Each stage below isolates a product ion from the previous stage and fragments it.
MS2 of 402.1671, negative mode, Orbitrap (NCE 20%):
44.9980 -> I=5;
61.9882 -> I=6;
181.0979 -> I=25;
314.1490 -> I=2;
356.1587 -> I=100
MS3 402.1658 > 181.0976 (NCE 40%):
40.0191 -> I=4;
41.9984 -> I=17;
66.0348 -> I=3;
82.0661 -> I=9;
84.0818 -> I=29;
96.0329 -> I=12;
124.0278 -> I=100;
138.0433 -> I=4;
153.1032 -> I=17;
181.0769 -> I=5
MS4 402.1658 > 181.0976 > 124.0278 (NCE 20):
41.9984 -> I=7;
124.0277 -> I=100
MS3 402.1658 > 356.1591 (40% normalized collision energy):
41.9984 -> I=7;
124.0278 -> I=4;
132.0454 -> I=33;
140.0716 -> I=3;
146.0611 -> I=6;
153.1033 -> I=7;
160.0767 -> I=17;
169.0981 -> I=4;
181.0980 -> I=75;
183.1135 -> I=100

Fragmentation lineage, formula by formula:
C20H24N3O6- -(C11H11NO4)-> C9H13N2O2- -(C4H9)-> C5H4N2O2-
C20H24N3O6- -(CH2O2)-> C19H22N3O4-
adduct	[M+HCOO]-
formula	C19H23N3O4
smiles	CC(=O)N1c2ccccc2C2(O)CC3C(=O)NC(CC(C)C)C(=O)N3C12
name	Protubonine A
